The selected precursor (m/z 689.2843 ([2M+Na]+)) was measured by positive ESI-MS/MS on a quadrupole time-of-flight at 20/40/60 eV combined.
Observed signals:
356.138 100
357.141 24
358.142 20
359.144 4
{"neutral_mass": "333.1477", "formula": "C20H19N3O2", "precursor_ion": "C40H38N6NaO4+", "fragments": "356.138 C20H19N3NaO2+"}
